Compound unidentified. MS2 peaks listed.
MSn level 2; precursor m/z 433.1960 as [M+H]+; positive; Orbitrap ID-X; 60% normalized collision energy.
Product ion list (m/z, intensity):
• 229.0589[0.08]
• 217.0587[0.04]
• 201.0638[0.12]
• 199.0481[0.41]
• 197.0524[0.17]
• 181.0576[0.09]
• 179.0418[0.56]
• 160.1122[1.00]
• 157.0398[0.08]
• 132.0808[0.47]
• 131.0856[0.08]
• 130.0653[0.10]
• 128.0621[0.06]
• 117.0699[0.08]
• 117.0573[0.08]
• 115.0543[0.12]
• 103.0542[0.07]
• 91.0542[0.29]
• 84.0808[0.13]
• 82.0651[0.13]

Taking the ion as [M+H]+, the neutral mass is 433.1960 - 1.0073 = 432.1887 Da.
How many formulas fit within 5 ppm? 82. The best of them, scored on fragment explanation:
C16H29N6O6P +0.2 ppm, 98%
C21H23F3N6O +0.4 ppm, 100%
C15H25FN8O6 +1.4 ppm, 98%
C22H28N2O7 -2.1 ppm, 100%
C18H24F4N6O2 -2.2 ppm, 100%
Candidates C21H23F3N6O and C22H28N2O7 share identical fragment coverage; final call C21H23F3N6O (+0.4 ppm, RDBE 12).
Identify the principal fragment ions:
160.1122 C11H14N+, loss of C10H10F3N5O
132.0808 C9H10N+, loss of C12H14F3N5O
91.0542 C7H7+, loss of C14H17F3N6O; benzyl/tropylium
84.0808 C5H10N+, loss of C16H14F3N5O; tetrahydropyridinium (piperidine type)
82.0651 C5H8N+, loss of C16H16F3N5O
Putative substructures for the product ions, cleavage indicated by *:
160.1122 *C1CCCNC1c1ccccc1
132.0808 *CCNC(*)c1ccccc1
91.0542 *C(*)c1ccccc1
84.0808 *C1CCCNC1*
The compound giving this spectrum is Vofopitant, C21H23F3N6O, SMILES COc1ccc(-n2nnnc2C(F)(F)F)cc1CNC1CCCNC1c1ccccc1.
